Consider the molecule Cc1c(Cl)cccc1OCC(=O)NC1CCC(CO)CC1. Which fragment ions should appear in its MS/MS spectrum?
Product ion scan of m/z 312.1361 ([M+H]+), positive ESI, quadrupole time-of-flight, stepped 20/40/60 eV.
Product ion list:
- high [> 30 %]: 95.086 [C7H11+]; 125.016 [C7H6Cl+]; 143.026 [C7H8ClO+]; 155.026 [C8H8ClO+]; 200.048 [C9H11ClNO2+]; 312.137 [C16H23ClNO3+]
